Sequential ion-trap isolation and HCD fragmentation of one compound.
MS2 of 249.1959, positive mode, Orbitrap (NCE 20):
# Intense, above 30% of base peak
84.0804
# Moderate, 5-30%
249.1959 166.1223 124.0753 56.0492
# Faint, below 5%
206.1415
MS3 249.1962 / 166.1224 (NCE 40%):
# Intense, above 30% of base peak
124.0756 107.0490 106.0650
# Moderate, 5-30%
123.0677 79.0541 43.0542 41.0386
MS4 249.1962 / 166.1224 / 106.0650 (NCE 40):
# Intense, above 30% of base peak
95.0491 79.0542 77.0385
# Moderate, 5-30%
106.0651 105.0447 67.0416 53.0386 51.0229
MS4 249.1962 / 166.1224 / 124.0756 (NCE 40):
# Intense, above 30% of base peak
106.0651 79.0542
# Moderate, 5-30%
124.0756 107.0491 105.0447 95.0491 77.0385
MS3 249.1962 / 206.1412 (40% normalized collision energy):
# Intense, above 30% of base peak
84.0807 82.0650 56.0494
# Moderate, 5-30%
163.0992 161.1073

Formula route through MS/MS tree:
C15H25N2O+, minus C5H9N gives C10H16NO+, minus C3H8O gives C7H8N+
C15H25N2O+, minus C5H9N gives C10H16NO+, minus C3H6 gives C7H10NO+
C15H25N2O+, minus C3H7 gives C12H18N2O+
1. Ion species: [M+H]+
2. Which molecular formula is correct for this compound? C15H24N2O
3. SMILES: Cc1cc(N)c(OC(C)C)cc1C1CCNCC1
4. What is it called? 2-isopropoxy-5-methyl-4-(piperidin-4-yl)aniline
